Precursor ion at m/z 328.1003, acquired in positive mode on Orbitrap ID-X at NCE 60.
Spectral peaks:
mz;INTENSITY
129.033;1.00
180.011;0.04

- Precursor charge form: [M+H]+
- Write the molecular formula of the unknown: C18H17NO3S
- How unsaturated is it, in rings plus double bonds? 11
- Identify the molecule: ethyl 4,5-dimethyl-2-(3-phenylprop-2-ynoylamino)thiophene-3-carboxylate
- Can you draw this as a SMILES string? CCOC(=O)c1c(NC(=O)C#Cc2ccccc2)sc(C)c1C
